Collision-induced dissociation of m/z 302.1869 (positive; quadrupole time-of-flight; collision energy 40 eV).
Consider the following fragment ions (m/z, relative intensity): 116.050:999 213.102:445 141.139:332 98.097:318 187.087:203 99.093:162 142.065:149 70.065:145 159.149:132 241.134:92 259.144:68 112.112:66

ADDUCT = [M+H]+
NEUTRAL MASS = 301.1790
FORMULA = C17H23N3O2
RDBE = 8
GROUPS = amide, alcohol, tertiary amine, nitrile, benzene ring, piperazine
SMILES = CCC(O)CN1CCN(C(=O)Cc2ccc(C#N)cc2)CC1
NAME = 4-{2-[4-(2-hydroxybutyl)piperazin-1-yl]-2-oxoethyl}benzonitrile
